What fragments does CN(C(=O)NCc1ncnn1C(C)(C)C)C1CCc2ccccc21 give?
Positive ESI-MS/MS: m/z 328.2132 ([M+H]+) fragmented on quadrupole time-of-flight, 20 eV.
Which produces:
strong (>30%): 99.067 117.071 156.089
medium (5-30%): 125.046 148.113 155.130 181.109 212.151
weak (<5%): 82.041 272.152 328.214
